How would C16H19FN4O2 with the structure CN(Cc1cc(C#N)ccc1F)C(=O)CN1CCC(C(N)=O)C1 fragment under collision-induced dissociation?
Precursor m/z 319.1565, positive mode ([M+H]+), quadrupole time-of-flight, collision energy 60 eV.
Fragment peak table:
67.0421 3
68.0495 6
69.0336 7
70.0652 47
80.0491 6
82.0653 33
83.0493 7
98.0603 100
110.0602 22
127.0870 53
134.0413 6
Ion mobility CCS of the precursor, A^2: 178.5
